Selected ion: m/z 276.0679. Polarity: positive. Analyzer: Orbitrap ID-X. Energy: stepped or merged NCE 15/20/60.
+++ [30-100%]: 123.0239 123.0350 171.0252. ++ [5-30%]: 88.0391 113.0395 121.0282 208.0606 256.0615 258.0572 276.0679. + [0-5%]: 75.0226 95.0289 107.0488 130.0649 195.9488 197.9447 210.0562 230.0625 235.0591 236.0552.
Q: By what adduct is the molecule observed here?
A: [M+H]+
Q: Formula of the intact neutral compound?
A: C11H11F2NO5
Q: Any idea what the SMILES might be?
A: O=C(NC(CO)C(=O)O)c1ccccc1OC(F)F
